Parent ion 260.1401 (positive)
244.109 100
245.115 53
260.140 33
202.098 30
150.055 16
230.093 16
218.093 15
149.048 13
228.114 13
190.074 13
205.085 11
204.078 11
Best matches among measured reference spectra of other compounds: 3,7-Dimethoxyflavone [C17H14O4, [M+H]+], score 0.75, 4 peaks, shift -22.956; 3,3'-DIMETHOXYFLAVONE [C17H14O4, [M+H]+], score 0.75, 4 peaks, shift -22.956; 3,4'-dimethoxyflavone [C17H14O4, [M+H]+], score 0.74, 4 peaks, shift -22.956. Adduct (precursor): [M+H]+. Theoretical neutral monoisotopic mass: 259.1321. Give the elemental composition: C14H17N3O2. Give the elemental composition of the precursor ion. C14H18N3O2+. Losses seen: CH3 (a methyl radical) to 245.115, CH4O (methanol) to 228.114. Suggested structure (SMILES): COc1ccc(-c2nnc3n2CCCC3)c(OC)c1. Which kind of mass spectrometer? Bruker timsTOF Pro 2. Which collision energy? 40 eV. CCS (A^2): 158.0.
